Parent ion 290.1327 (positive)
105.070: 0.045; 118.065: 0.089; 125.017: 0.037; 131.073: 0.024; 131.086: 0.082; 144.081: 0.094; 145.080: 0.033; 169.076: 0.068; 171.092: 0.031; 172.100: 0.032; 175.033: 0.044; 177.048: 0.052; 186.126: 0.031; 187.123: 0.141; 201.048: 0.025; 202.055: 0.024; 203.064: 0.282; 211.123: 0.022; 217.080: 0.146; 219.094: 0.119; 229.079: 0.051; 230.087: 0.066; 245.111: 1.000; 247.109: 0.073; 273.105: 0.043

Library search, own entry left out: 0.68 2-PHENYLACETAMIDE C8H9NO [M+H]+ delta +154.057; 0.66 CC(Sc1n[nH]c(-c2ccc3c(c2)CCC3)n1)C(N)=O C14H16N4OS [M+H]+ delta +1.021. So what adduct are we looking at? [M+H]+. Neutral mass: 289.1249. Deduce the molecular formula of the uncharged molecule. C15H19N3OS. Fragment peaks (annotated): 245.111 C14H17N2S+; 230.087 C13H14N2S+; 219.094 C12H15N2S+; 217.080 C12H13N2S+; 203.064 C11H11N2S+; 187.123 C12H15N2+; 177.048 C9H9N2S+; 169.076 C11H9N2+. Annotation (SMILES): CC(Sc1nccn1-c1ccc(C(C)C)cc1)C(N)=O. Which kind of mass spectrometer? Bruker timsTOF Pro 2. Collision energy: 40 eV. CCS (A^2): 170.0.
